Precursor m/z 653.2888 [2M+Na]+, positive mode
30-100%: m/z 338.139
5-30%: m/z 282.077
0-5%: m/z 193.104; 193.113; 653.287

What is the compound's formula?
C16H18FN5O
Q: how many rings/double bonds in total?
10
Structure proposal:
CC(C)(C)n1cc(C#N)c(NC(=O)NCc2cccc(F)c2)n1
Which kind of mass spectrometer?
Bruker timsTOF Pro 2
Which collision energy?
stepped 20/40/60 eV
CCS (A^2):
253.0
